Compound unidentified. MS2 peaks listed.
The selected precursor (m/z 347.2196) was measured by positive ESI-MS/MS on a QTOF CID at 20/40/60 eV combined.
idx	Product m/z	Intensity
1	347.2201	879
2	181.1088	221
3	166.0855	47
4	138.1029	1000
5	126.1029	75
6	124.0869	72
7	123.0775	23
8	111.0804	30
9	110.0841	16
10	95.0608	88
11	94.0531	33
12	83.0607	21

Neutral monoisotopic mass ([M+H]+): 347.2196 - 1.0073 = 346.2123 Da
Even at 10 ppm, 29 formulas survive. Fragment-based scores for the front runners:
C17H26N6O2 +1.7 ppm, 100%
C12H27ClN10 +4.2 ppm, 100%
C12H24F2N10 -8.7 ppm, 100%
Coverage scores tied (C17H26N6O2, C12H27ClN10); formula set to C17H26N6O2 (+1.7 ppm, RDBE 8).
Assigned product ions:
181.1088 C8H13N4O+, loss of C9H14N2O
138.1029 C7H12N3+, loss of C10H15N3O2
126.1029 C6H12N3+, loss of C11H15N3O2
124.0869 C6H10N3+, loss of C11H17N3O2
95.0608 C5H7N2+, loss of C12H20N4O2
Structural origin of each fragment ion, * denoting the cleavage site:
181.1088 *C(=O)NCc1cnc(N(C)C)n1C
138.1029 *Cc1cnc(N(C)C)n1C
126.1029 *c1cnc(N(C)C)n1C
124.0869 *c1cnc(N(C)C)n1C
It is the C17H26N6O2 compound drawn as CN(C)c1ncc(CNC(=O)C2CCCOC2c2cnn(C)c2)n1C.
